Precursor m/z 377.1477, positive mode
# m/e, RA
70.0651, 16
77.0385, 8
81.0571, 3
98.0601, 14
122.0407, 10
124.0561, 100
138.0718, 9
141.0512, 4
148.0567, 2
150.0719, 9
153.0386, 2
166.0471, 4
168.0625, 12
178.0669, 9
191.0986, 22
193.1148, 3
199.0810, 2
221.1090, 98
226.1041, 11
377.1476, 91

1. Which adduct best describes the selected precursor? [M+H]+
2. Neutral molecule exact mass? 376.1399
3. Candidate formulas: C20H19F3N2O2 (+1.5 ppm), C12H23F3N4O4S (+3.2 ppm), C14H22ClFN6O3 (-5.8 ppm); 113 CHNOPSFCl formulas within 10 ppm
4. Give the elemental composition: C20H19F3N2O2
5. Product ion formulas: 221.1090 C12H14FN2O+; 168.0625 C9H8F2N+; 124.0561 C7H7FN+; 98.0601 C5H8NO+; 70.0651 C4H8N+
6. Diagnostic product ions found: 77.0385 = phenyl; 70.0651 = pyrrolinium (proline/pyrrolidine immonium)
7. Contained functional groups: lactam, tertiary amine, benzene ring, morpholine, aryl fluoride
8. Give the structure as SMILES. O=C1C(N2CCOC(c3ccc(F)c(F)c3)C2)CCN1c1ccccc1F
9. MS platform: Bruker timsTOF Pro 2
10. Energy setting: stepped 20/40/60 eV
11. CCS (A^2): 190.0
